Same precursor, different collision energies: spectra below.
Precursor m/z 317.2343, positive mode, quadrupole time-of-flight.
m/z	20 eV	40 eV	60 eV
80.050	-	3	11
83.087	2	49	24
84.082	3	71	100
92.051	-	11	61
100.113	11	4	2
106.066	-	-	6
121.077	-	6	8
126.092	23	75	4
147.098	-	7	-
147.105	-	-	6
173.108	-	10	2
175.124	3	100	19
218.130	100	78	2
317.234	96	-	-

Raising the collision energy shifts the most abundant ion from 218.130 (C12H16N3O+) to 84.082 (C5H10N+).
Question: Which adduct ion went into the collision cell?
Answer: [M+H]+
Question: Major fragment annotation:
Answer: 218.130 C12H16N3O+, 175.124 C11H15N2+, 126.092 C7H12NO+, 100.113 C6H14N+, 92.051 C6H6N+, 84.082 C5H10N+, 83.087 C6H11+, 80.050 C5H6N+
Question: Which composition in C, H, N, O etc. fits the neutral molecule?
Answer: C18H28N4O
Question: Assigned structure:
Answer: CC1(C)CCCN1C(=O)NC1CCN(Cc2ccncc2)CC1
